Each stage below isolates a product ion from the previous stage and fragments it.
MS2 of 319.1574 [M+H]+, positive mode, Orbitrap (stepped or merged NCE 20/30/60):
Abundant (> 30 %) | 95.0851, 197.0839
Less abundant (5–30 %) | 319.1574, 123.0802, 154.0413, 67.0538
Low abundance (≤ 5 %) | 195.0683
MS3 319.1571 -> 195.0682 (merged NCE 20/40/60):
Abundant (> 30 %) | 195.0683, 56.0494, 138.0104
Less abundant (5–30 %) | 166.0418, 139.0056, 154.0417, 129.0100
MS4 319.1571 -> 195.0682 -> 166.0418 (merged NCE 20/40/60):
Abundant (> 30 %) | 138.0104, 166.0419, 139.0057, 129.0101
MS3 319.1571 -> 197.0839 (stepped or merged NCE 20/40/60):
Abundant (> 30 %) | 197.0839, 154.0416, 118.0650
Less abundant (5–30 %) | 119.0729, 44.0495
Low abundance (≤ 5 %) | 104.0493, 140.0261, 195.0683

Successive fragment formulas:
C18H24ClN2O+ -(C8H12O)-> C10H12ClN2+ -(CH3N)-> C9H9ClN+
C18H24ClN2O+ -(C8H10O)-> C10H14ClN2+
{"formula": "C18H23ClN2O", "smiles": "O=C(C1CC2CCC1C2)N1CCN(c2cccc(Cl)c2)CC1", "name": "1-(bicyclo[2.2.1]hept-2-ylcarbonyl)-4-(3-chlorophenyl)piperazine"}
